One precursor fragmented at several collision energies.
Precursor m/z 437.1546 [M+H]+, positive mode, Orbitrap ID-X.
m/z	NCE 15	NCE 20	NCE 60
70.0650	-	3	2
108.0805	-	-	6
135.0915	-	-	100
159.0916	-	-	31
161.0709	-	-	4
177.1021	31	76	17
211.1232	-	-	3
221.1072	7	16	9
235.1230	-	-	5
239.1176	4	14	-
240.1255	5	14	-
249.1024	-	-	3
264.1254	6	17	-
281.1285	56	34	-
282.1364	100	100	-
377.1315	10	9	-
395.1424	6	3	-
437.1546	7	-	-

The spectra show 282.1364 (C17H18N2O2+) as the strongest signal at low energy, with 135.0915 (C8H11N2+) taking its place at high energy.
Candidate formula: C24H24N2O4S. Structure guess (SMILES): CC(=O)Nc1ccc(C)cc1N(CC(=O)c1ccccc1)S(=O)(=O)c1ccc(C)cc1.
